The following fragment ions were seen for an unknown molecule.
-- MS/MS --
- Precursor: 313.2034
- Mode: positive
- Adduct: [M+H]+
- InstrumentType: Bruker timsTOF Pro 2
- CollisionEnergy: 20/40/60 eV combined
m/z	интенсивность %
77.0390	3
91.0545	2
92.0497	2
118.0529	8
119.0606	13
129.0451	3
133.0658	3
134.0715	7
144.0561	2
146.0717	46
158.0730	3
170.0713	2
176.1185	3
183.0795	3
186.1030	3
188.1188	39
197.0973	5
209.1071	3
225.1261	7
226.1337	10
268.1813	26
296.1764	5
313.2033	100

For [M+H]+ the neutral molecule weighs 313.2034 - 1.0073 = 312.1961.
With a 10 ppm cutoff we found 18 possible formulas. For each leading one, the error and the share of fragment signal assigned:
C18H24N4O +3.6 ppm, 89%
C8H22F2N10O +4.8 ppm, 54%
C11H21FN10 +8.5 ppm, 74%
The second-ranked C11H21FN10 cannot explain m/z 268.1813, whereas C18H24N4O assigns it as C17H22N3+.
The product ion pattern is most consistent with C18H24N4O (mass error +3.6 ppm, RDBE 9).
Proposed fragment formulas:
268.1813 C17H22N3+, loss of formamide (or NH3 + CO) (CH3NO)
226.1337 C14H16N3+, loss of C4H9NO
188.1188 C11H14N3+, loss of C7H11NO
146.0717 C8H8N3+, loss of C10H17NO
119.0606 C7H7N2+, loss of C11H18N2O
Assign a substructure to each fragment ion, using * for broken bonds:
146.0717 *Cn1c(N*)nc2ccccc21
119.0606 *c1nc2ccccc2n1*
Compound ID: N-(1-propyl-1H-1,3-benzodiazol-2-yl)-2-azaspiro[3.4]octane-1-carboxamide; molecular formula C18H24N4O; SMILES C(CC)n1c(NC(=O)C2NCC23CCCC3)nc2ccccc21
